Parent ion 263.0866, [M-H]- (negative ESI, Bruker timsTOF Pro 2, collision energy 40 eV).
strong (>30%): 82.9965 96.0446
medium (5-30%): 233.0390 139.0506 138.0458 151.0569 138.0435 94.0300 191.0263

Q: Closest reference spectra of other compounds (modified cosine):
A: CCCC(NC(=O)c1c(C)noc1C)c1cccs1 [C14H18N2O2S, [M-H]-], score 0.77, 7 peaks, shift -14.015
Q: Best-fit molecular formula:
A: C13H16N2O2S
Q: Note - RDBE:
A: 7
Q: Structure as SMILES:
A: CCC(NC(=O)c1c(C)noc1C)c1cccs1
